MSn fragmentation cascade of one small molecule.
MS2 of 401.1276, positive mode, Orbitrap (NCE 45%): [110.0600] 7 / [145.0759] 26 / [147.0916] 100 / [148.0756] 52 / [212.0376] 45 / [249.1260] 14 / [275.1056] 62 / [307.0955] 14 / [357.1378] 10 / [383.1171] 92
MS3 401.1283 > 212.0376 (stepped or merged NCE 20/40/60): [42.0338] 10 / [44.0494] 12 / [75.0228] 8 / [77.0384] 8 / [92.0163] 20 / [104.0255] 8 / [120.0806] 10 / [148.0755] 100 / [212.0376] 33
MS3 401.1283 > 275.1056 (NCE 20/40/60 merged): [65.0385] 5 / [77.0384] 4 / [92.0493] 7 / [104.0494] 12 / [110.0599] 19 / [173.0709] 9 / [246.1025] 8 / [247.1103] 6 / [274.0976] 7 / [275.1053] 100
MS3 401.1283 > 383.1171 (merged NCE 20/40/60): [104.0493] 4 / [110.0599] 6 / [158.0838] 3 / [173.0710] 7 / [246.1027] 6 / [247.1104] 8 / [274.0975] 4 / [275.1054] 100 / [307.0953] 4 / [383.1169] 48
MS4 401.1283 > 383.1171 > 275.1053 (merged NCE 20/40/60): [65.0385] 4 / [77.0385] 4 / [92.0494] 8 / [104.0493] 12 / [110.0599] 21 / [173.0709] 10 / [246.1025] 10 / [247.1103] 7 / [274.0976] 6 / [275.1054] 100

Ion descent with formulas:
C19H21N4O4S+ -(C10H11N3O)-> C9H10NO3S+
C19H21N4O4S+ -(H2O)-> C19H19N4O3S+ -(C2H6NO2S)-> C17H13N3O+
1. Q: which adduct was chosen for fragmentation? [M+H]+
2. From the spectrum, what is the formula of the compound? C19H20N4O4S
3. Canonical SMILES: Cc1ccc2nc(C)c(NC(=O)c3ccc(S(=O)(=O)N(C)C)cc3)c(=O)n2c1
